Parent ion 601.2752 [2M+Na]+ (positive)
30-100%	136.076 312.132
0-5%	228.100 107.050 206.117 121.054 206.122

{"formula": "C15H19N3O3", "fragments": "312.132 C15H19N3NaO3+; 136.076 C8H10NO+", "smiles": "CCCC(=O)NC(c1noc(C)n1)c1ccccc1OC", "name": "N-[(2-methoxyphenyl)(5-methyl-1,2,4-oxadiazol-3-yl)methyl]butanamide", "instrument": "Bruker timsTOF Pro 2", "collision_energy": "60 eV", "ccs": "246.8"}
